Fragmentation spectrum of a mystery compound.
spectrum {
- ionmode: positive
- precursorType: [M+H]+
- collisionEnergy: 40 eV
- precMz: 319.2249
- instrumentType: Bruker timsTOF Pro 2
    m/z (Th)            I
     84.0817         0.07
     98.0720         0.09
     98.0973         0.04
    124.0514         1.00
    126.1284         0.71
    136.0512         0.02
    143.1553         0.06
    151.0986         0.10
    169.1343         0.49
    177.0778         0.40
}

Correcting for [M+H]+, the parent compound comes out at 319.2249 - 1.0073 = 318.2176 Da.
Mass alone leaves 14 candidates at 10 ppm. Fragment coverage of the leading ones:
C16H26N6O +2.6 ppm, 100%
C11H26F4N6 +6.6 ppm, 49%
C15H30N2O5 +6.8 ppm, 66%
The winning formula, C16H26N6O, shows a +2.6 ppm deviation and RDBE 7.
Consistent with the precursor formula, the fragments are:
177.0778 C8H9N4O+, loss of C8H18N2
169.1343 C9H17N2O+, loss of C7H10N4
151.0986 C7H11N4+, loss of C9H16N2O
143.1553 C8H19N2+, loss of C8H8N4O
126.1284 C8H16N+, loss of C8H11N5O
124.0514 C5H6N3O+, loss of C11H21N3
98.0973 C6H12N+, loss of C10H15N5O
98.0720 C4H8N3+, loss of C12H19N3O
84.0817 C5H10N+, loss of C11H17N5O; tetrahydropyridinium (piperidine type)
Pretty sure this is CCCN1CCC(NC(=O)Nc2cc(C)n(CCC#N)n2)CC1 - formula checks out as C16H26N6O.
